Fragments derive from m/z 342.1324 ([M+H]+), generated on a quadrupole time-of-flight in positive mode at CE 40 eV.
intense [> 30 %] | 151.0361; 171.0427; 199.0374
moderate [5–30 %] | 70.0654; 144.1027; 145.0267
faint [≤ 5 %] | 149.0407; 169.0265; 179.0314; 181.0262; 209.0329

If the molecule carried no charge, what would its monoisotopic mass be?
341.1239
State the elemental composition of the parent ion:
C17H19F3NO3+
Which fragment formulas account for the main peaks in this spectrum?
199.0374 C10H6F3O+; 181.0262 C10H4F3+; 171.0427 C9H6F3+; 169.0265 C9H4F3+; 145.0267 C7H4F3+; 144.1027 C7H14NO2+; 70.0654 C4H8N+
Deduce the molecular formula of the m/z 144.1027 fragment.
C7H14NO2+
Mass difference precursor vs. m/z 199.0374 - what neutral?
C7H13NO2
Do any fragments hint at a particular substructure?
70.0654 = pyrrolinium (proline/pyrrolidine immonium)
Proposed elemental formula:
C17H18F3NO3
What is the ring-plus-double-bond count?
8
Groups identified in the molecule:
ester; amide; benzene ring; pyrrolidine; aryl fluoride
Output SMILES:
CCOC(=O)C1CCCN1C(=O)C1CC1c1cc(F)c(F)c(F)c1
